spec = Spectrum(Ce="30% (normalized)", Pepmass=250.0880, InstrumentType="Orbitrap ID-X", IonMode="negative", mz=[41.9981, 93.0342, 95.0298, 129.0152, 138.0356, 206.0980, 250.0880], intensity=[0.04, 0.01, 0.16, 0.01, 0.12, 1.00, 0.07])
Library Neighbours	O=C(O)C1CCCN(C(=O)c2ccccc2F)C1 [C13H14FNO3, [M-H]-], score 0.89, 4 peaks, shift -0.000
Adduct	[M-H]-
Formula	C13H14FNO3
Precursor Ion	C13H13FNO3-
Smiles	O=C(O)C1CCCN(C(=O)c2ccc(F)cc2)C1
